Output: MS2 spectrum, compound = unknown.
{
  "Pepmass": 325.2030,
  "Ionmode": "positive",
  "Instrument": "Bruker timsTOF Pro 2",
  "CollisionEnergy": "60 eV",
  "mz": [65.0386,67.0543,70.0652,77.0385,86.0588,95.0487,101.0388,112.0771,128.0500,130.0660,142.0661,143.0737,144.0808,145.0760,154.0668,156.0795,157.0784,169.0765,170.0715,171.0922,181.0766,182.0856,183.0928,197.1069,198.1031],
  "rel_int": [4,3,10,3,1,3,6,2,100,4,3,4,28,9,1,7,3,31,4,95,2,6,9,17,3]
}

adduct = [M+H]+
fragments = 171.0922 C11H11N2+, 169.0765 C11H9N2+, 128.0500 C9H6N+
formula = C19H24N4O
smiles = NC1(CC(=O)N2CCN(c3ccc4ccccc4n3)CC2)CCC1
